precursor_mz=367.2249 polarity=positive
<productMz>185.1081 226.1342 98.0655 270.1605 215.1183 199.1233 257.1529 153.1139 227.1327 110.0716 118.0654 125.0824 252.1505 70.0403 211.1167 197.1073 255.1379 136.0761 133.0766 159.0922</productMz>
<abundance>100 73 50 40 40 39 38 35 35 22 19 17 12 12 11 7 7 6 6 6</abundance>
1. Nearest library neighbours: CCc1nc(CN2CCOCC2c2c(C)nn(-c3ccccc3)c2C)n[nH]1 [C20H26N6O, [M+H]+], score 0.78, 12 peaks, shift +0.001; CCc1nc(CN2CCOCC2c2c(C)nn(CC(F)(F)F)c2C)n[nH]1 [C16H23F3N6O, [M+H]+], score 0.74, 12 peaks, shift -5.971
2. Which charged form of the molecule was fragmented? [M+H]+
3. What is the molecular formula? C20H26N6O
4. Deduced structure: CCn1ncnc1CN1CCOCC1c1c(C)nn(-c2ccccc2)c1C
5. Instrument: Bruker timsTOF Pro 2
6. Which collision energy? 40 eV
7. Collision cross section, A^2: 181.9
